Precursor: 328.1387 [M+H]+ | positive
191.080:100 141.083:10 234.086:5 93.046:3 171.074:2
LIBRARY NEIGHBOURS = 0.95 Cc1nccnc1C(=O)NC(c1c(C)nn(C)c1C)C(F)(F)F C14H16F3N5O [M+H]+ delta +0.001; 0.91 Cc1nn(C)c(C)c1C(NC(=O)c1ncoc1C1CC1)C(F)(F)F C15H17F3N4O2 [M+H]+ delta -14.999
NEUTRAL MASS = 327.1307
FORMULA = C14H16F3N5O
FRAGMENTS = 234.086 C9H11F3N3O+, 191.080 C8H10F3N2+
NAME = 5-methyl-N-[2,2,2-trifluoro-1-(1,3,5-trimethyl-1H-pyrazol-4-yl)ethyl]pyrazine-2-carboxamide
SMILES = Cc1cnc(C(=O)NC(c2c(C)nn(C)c2C)C(F)(F)F)cn1
INSTRUMENT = Bruker timsTOF Pro 2
COLLISION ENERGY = 40 eV
CCS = 174.9
